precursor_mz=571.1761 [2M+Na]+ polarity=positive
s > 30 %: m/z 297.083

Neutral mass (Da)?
274.0929
Which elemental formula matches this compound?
C12H13F3N2O2
Instrument:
Bruker timsTOF Pro 2
CE:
20/40/60 eV combined
Collision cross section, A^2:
227.1
